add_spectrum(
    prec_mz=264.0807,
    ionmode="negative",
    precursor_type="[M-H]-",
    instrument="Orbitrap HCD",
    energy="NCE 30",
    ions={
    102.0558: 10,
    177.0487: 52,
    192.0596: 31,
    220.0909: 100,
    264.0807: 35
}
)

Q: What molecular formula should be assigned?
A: C12H15N3O2S
Q: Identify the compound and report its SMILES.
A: Cc1nc(NC(C)C(=O)O)c2c(C)c(C)sc2n1
